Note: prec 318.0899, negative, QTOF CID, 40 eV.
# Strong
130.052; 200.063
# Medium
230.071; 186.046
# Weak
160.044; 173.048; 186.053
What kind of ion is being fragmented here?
[M-H]-
Formula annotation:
C15H14FN3O4
Molecular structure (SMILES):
O=C(O)C1CN(C(=O)c2c[nH]nc2-c2ccc(F)cc2)CCO1
